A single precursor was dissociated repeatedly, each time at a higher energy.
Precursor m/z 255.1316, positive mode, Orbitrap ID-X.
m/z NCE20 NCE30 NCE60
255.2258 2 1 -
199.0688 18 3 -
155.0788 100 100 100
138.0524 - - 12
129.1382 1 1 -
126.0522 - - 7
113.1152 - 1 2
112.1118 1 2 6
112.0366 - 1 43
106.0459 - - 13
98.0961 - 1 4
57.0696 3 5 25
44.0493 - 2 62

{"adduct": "[M+H]+", "fragments": "199.0688 C6H10F3N2O2+; 155.0788 C5H10F3N2+; 138.0524 C5H7F3N+; 112.0366 C3H5F3N+; 106.0459 C4H6F2N+; 57.0696 C4H9+; 44.0493 C2H6N+", "formula": "C10H17F3N2O2", "smiles": "CC(C)(C)OC(=O)N1CCNC(C(F)(F)F)C1"}
